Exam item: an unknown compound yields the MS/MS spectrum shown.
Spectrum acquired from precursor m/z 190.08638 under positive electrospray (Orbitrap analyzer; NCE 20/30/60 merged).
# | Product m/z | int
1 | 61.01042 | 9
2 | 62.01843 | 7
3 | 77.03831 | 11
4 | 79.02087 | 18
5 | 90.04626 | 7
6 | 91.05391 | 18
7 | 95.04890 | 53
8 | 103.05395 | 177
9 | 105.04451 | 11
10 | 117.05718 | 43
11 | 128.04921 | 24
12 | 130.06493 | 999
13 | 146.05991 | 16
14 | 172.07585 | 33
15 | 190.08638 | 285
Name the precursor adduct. [M+H]+. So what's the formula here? C11H11NO2. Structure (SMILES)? O=C(O)CCn1ccc2ccccc21. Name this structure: 3-(1H-indol-1-yl)propanoic acid.
